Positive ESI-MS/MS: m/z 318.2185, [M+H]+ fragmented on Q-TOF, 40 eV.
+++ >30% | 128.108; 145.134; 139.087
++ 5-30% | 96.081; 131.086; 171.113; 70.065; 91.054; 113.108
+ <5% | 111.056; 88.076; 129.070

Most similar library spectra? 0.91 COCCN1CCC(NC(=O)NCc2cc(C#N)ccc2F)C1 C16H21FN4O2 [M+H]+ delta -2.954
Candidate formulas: C16H32NO3P (-2.4 ppm), C18H27N3O2 (+2.8 ppm), C13H28ClN7 (+5.5 ppm), C15H31N3O2S (-7.8 ppm); 13 CHNOPSFCl formulas within 10 ppm
What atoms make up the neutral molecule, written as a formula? C18H27N3O2
Structural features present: methoxy; tertiary amine; urea; benzene ring; pyrrolidine
Report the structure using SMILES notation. COCCN1CCC(NC(=O)NC2CC(c3ccccc3)C2)C1
